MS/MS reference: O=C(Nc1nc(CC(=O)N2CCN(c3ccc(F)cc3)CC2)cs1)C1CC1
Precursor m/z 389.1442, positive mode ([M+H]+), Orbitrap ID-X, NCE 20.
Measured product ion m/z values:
181.043=23 C8H9N2OS+; 181.113=171 C10H14FN2+; 209.038=233 C9H9N2O2S+; 321.118=214 C15H18FN4OS+; 389.143=999 C19H22FN4O2S+
